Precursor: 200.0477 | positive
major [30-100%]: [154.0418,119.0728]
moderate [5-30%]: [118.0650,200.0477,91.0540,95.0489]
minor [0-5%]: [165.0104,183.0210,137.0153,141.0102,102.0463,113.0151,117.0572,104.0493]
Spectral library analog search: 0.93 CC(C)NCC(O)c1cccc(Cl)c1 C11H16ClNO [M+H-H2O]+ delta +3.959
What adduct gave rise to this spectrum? [M+H]+
Determine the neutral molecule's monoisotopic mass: 199.0400
Provide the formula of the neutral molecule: C9H10ClNO2
Q: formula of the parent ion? C9H11ClNO2+
Top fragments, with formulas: 183.0210 C9H8ClO2+, 165.0104 C9H6ClO+, 154.0418 C8H9ClN+, 137.0153 C8H6Cl+, 119.0728 C8H9N+, 118.0650 C8H8N+, 91.0540 C7H7+
Which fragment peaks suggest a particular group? 91.0540 = benzyl/tropylium
Which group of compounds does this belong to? Organic acids and derivatives > Carboxylic acids and derivatives > Amino acids, peptides, and analogues
Best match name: Fenclonine
Connectivity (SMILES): NC(Cc1ccc(Cl)cc1)C(=O)O
Which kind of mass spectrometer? Orbitrap ID-X
CE: NCE 15/20/60 merged
